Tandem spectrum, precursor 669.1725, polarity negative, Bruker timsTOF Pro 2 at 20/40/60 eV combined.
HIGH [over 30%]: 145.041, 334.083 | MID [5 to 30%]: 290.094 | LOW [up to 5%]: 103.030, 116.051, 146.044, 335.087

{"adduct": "[2M-H]-", "neutral_mass": "335.0906", "formula": "C18H13N3O4", "precursor_ion": "C36H25N6O8-", "fragments": "334.083 C18H12N3O4-; 290.094 C17H12N3O2-; 145.041 C8H5N2O-; 116.051 C8H6N-", "rdbe": "14", "groups": "carboxylic acid, amide, benzene ring, pyridine", "smiles": "O=C(O)C1CN(C(=O)c2cc(-c3ccncc3)on2)c2ccccc21"}
